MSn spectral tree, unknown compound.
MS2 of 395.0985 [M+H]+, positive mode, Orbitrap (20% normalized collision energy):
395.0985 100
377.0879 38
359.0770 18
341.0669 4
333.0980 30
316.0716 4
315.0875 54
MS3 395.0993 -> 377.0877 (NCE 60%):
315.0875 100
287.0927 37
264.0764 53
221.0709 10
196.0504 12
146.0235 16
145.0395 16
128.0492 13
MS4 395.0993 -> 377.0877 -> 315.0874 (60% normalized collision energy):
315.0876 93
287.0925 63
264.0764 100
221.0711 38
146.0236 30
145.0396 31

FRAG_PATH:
C19H15N4O6+ -(H2O)-> C19H13N4O5+ -(CH2O3)-> C18H11N4O2+
Predicted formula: C19H14N4O6. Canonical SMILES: O=C(O)c1cc(Nc2ccccc2C(=O)O)nc(Nc2ccccc2C(=O)O)n1.
